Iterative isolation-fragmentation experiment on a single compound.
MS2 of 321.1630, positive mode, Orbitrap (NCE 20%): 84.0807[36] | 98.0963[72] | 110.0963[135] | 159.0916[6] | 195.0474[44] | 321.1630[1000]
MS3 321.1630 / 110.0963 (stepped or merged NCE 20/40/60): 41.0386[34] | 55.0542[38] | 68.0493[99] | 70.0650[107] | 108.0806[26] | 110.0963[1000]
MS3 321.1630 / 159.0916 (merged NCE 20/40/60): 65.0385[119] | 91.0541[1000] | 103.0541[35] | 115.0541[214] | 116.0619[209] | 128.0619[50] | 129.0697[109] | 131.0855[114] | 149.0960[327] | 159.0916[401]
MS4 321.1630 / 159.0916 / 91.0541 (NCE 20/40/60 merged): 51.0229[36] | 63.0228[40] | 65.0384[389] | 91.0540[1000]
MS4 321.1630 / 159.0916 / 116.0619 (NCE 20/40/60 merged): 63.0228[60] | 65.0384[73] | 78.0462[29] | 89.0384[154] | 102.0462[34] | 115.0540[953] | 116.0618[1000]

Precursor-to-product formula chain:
C17H25N2O2S+, minus C10H13NO2S gives C7H12N+
Question: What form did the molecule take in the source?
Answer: [M+H]+
Question: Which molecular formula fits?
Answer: C17H24N2O2S
Question: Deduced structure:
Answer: O=S(=O)(c1ccc2c(c1)CCCC2)N1CC(N2CCCC2)C1
